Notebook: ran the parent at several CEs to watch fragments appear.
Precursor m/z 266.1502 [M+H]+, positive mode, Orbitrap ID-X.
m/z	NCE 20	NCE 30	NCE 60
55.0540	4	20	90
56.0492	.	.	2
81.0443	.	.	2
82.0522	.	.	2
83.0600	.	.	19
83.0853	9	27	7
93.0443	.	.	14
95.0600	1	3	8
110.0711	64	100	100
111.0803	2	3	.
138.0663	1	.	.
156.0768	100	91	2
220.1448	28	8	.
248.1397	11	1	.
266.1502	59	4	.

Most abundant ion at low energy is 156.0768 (C6H10N3O2+); at high energy it is 110.0711 (C5H8N3+).
Question: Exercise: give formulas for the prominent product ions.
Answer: 248.1397 C13H18N3O2+, 220.1448 C12H18N3O+, 156.0768 C6H10N3O2+, 110.0711 C5H8N3+, 93.0443 C5H5N2+, 83.0853 C6H11+, 83.0600 C4H7N2+, 55.0540 C4H7+
Question: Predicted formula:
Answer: C13H19N3O3
Question: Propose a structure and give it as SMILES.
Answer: CC1(C)CC(C(=O)NC(Cc2cnc[nH]2)C(=O)O)C1
